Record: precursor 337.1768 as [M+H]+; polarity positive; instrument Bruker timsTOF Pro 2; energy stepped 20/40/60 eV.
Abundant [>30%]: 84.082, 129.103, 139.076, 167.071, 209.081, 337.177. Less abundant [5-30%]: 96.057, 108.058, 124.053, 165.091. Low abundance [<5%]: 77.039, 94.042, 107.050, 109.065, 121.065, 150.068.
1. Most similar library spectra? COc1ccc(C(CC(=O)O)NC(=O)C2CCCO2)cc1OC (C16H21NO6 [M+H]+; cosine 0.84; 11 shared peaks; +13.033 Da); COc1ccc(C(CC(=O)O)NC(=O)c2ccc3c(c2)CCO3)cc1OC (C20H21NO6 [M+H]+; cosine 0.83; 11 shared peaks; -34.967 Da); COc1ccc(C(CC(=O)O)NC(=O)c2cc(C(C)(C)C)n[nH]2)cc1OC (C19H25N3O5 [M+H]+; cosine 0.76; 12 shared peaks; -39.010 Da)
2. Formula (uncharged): C17H24N2O5
3. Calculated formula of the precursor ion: C17H25N2O5+
4. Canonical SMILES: COc1ccc(C(CC(=O)O)NC(=O)CN2CCCC2)cc1OC
